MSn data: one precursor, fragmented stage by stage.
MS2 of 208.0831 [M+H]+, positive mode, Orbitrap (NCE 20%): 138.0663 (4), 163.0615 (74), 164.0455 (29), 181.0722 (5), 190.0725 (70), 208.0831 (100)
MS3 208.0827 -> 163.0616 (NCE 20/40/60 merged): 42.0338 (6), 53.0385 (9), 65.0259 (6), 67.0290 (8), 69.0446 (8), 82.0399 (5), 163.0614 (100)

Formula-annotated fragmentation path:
C8H10N5O2+ -(CH3NO)-> C7H7N4O+
- Determine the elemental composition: C8H9N5O2
- Best-matching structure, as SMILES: Cc1nn(C)c(-n2cncn2)c1C(=O)O
